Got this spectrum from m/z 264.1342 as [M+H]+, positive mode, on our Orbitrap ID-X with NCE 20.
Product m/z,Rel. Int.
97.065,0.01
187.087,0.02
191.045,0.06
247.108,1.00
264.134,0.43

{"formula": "C13H17N3O3", "rdbe": "7", "name": "5-[(1S)-2,2-dimethylcyclopropaneamido]-2-methoxypyridine-3-carboxamide", "smiles": "COc1ncc(NC(=O)C2CC2(C)C)cc1C(N)=O"}
